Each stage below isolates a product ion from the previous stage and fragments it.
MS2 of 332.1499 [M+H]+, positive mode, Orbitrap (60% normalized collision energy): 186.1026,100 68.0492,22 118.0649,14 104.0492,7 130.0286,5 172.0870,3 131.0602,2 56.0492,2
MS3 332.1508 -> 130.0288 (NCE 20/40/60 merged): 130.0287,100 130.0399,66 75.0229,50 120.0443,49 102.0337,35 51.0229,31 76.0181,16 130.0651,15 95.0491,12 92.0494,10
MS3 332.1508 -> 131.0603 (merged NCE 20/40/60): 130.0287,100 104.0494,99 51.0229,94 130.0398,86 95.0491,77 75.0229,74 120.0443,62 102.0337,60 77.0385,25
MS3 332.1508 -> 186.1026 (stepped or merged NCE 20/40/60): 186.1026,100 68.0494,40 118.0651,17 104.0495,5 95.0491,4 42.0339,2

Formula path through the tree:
C19H18N5O+ -(C11H14N4)-> C8H4NO+
C19H18N5O+ -(C11H11N3O)-> C8H7N2+
C19H18N5O+ -(C8H6N2O)-> C11H12N3+
Question: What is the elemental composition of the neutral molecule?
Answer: C19H17N5O
Question: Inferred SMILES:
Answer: Cn1c(CCNC(=O)c2cccc(C#N)c2)nnc1-c1ccccc1
